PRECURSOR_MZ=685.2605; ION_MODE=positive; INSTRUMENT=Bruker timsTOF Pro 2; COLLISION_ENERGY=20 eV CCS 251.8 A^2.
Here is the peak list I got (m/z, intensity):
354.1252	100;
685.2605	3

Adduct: [2M+Na]+
Neutral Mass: 331.1354
Formula: C17H21N3O2S
